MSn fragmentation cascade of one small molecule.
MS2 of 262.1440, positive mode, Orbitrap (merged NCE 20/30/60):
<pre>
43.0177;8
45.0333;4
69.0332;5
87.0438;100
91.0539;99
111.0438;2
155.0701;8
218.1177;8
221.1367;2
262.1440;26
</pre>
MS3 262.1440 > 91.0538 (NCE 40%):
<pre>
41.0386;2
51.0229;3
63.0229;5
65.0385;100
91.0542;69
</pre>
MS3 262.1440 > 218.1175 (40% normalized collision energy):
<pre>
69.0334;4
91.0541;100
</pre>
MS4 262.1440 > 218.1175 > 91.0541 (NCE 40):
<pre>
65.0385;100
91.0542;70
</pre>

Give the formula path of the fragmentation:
C15H20NO3+ -(C8H13NO3)-> C7H7+
C15H20NO3+ -(C2H4O)-> C13H16NO2+ -(C6H9NO2)-> C7H7+
Q: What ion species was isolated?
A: [M+H]+
Q: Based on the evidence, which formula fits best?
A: C15H19NO3
Q: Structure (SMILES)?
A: CC1(C2(C(=O)NCc3ccccc3)CC2)OCCO1
